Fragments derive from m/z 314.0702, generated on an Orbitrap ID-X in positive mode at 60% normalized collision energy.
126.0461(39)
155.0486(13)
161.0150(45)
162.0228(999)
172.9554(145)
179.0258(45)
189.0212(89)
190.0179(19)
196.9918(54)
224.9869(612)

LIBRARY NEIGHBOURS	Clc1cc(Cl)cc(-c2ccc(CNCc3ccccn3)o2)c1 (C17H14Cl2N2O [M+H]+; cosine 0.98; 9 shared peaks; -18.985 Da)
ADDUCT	[M+H]+
FORMULA	C15H17Cl2NO2
FRAGMENTS	224.9869 C11H7Cl2O+; 196.9918 C10H7Cl2+; 179.0258 C10H8ClO+; 162.0228 C10H7Cl+; 161.0150 C10H6Cl+
SMILES	CC(C)(CO)NCc1ccc(-c2ccc(Cl)cc2Cl)o1
